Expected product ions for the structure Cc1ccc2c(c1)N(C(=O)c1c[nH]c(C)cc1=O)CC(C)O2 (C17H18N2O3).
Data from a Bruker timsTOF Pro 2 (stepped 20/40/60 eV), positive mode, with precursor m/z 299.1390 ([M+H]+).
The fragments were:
m_z: 67.018 RelativeIntensity: 25 assignment: C4H3O+ / m_z: 80.050 RelativeIntensity: 95 assignment: C5H6N+ / m_z: 92.050 RelativeIntensity: 108 assignment: C6H6N+ / m_z: 108.045 RelativeIntensity: 63 assignment: C6H6NO+ / m_z: 136.040 RelativeIntensity: 999 assignment: C7H6NO2+ / m_z: 164.108 RelativeIntensity: 73 assignment: C10H14NO+ / m_z: 299.140 RelativeIntensity: 201 assignment: C17H19N2O3+
